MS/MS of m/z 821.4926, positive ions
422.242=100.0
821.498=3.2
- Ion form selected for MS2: [2M+Na]+
- From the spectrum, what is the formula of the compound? C23H33N3O3
- Annotate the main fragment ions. 422.242 C23H33N3NaO3+
- Instrument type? Bruker timsTOF Pro 2
- Which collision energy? 20 eV
- CCS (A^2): 287.8
